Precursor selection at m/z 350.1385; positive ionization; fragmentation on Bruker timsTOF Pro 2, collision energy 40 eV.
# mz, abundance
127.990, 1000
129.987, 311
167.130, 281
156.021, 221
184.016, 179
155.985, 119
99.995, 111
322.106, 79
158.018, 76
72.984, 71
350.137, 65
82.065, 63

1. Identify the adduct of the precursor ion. [M+H]+
2. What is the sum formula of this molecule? C16H20ClN5O2
3. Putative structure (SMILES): CCOc1ccc(Cl)c(C(=O)N2CCC(c3nncn3C)CC2)n1
